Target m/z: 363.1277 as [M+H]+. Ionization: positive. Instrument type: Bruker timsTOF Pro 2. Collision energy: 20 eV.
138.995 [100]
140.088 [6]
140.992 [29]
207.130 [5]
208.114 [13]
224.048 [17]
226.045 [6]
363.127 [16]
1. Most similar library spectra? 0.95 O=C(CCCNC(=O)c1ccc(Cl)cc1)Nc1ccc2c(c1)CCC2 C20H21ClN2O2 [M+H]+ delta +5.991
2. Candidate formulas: C19H20ClFN2O2 (+1.9 ppm), C17H25ClFO3P (-2.7 ppm), C18H25Cl2FO2 (-3.1 ppm), C9H24ClFN8S2 (-9.3 ppm); 106 CHNOPSFCl formulas within 10 ppm
3. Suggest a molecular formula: C19H20ClFN2O2
4. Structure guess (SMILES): CCN(C(=O)CCCNC(=O)c1ccc(Cl)cc1)c1ccc(F)cc1
5. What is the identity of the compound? 4-[(4-chlorophenyl)formamido]-N-ethyl-N-(4-fluorophenyl)butanamide
